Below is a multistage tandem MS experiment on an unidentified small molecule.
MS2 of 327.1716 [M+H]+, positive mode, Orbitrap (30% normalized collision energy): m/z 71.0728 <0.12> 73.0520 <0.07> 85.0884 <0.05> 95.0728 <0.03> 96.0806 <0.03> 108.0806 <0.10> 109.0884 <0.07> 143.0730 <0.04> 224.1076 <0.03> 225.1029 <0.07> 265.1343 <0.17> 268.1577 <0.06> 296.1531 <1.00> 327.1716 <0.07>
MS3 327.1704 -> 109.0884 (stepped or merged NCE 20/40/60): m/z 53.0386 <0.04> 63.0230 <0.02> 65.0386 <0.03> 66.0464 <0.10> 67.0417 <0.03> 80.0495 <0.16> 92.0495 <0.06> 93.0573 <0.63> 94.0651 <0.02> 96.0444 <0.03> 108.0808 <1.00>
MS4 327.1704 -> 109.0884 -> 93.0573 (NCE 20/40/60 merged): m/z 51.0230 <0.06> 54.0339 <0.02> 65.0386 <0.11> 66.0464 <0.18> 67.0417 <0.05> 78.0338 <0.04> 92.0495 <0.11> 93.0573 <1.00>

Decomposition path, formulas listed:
C19H23N2O3+ -(C12H12NO3)-> C7H11N+ -(CH4)-> C6H7N+
Formula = C19H22N2O3
Class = Indoles and derivatives
Name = Humantenmine
Smiles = CCC1=NC2CC3(C(=O)N(OC)c4ccccc43)C3CC1C2CO3
